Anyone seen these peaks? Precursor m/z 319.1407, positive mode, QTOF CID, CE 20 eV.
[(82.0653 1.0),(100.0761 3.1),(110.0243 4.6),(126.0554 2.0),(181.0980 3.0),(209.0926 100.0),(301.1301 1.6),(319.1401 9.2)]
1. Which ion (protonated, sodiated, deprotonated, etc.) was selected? [M+H]+
2. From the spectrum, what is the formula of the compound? C15H18N4O4
3. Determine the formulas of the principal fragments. 209.0926 C10H13N2O3+, 181.0980 C9H13N2O2+, 110.0243 C5H4NO2+, 100.0761 C5H10NO+
4. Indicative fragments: 100.0761 = methylene-morpholinium
5. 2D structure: C1CC1c1noc(C2C(C)OCCN2C(=O)c2cc(C)no2)n1
